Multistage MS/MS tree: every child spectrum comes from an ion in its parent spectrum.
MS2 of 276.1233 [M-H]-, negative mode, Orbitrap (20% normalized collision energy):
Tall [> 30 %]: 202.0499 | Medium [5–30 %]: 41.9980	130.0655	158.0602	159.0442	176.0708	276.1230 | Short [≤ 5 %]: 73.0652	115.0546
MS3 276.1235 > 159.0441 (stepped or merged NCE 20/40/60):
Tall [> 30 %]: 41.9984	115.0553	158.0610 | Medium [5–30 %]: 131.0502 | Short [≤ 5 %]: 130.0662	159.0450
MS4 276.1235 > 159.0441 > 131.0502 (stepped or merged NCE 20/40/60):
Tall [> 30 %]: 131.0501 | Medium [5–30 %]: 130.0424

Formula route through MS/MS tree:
C15H18NO4- -(C5H11NO2)-> C10H7O2- -(CO)-> C9H7O-
1. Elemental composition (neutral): C15H19NO4
2. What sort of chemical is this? Organoheterocyclic compounds / Tetrahydroisoquinolines
3. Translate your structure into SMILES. CC(C)(C)OC(=O)N1Cc2ccccc2CC1C(=O)O
4. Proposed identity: Boc-D-Tic-OH
